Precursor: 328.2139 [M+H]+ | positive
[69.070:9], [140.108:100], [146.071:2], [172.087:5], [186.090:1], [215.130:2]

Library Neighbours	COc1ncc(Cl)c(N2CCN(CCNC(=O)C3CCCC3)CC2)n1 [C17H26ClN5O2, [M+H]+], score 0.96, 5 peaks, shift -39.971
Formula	C18H25N5O
Fragments	172.087 C10H10N3+, 140.108 C8H14NO+, 69.070 C5H9+
Name	N-{2-[4-(6-cyanopyridin-2-yl)piperazin-1-yl]ethyl}cyclopentanecarboxamide
Smiles	N#Cc1cccc(N2CCN(CCNC(=O)C3CCCC3)CC2)n1
Instrument	Bruker timsTOF Pro 2
Collision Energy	40 eV
Ccs	190.0
